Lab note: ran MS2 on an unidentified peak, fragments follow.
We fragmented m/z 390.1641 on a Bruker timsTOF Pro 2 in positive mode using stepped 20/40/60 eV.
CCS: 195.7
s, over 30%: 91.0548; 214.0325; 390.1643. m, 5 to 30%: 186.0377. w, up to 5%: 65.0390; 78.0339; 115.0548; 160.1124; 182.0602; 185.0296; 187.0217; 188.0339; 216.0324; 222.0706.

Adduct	[M+H]+
Neutral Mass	389.1562
Precursor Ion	C23H24N3OS+
Fragments	214.0325 C12H8NOS+, 186.0377 C11H8NS+, 91.0548 C7H7+
Diagnostic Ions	91.0548 = benzyl/tropylium
Formula	C23H23N3OS
Rdbe	14
Groups	amide; tertiary amine; benzene ring; pyridine; pyrrolidine
Name	N-(1-benzylpyrrolidin-3-yl)-2-(phenylsulfanyl)pyridine-3-carboxamide
Smiles	O=C(NC1CCN(Cc2ccccc2)C1)c1cccnc1Sc1ccccc1
